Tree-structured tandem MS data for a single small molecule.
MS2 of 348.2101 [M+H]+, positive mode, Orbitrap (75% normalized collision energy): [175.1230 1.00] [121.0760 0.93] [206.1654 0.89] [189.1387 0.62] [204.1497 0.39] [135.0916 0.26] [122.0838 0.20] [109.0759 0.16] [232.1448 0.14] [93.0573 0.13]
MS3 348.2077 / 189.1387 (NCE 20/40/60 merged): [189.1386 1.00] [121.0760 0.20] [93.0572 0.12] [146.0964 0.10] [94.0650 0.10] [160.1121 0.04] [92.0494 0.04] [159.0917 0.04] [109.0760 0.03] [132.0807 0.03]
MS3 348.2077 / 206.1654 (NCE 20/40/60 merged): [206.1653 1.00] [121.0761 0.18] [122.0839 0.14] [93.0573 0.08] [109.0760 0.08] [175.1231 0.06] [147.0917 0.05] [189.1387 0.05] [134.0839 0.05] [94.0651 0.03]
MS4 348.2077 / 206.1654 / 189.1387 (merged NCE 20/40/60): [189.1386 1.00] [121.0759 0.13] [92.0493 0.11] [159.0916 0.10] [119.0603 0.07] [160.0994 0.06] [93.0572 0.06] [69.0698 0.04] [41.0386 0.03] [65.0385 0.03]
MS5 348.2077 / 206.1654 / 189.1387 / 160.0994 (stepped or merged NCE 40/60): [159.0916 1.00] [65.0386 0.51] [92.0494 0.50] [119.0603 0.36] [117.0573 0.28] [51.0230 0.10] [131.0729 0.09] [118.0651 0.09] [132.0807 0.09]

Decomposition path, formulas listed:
C19H30N3OS+, minus C7H13NOS gives C12H17N2+
C19H30N3OS+, minus C7H10OS gives C12H20N3+, minus H3N gives C12H17N2+, minus C2H5 gives C10H12N2+
Write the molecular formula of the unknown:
C19H29N3OS
Structure, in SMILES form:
S(CC(=O)NCC1CCN(c2ccnc(C)c2)CC1)C1CCCC1
